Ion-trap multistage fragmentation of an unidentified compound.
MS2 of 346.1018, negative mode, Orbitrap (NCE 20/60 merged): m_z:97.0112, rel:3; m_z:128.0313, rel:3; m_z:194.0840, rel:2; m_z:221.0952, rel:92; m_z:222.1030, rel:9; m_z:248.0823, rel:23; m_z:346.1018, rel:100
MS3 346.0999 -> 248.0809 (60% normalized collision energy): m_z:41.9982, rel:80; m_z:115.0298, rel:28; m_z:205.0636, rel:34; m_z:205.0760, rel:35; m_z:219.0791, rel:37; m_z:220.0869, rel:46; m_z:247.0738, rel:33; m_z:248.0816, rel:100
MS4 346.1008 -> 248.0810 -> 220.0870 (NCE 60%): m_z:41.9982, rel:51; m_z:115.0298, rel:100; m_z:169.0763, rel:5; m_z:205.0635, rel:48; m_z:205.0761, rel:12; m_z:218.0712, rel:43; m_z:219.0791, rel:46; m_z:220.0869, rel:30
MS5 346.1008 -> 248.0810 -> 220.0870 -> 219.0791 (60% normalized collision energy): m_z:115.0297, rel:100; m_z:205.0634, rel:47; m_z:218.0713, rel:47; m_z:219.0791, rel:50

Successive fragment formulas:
C20H16N3OS- -(C5H6S)-> C15H10N3O- -(CO)-> C14H10N3- -(H)-> C14H9N3-
Adduct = [M-H]-
Formula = C20H17N3OS
Smiles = Cc1ccc2nc(-c3ccc(NC(=O)Cc4cccs4)cc3)[nH]c2c1
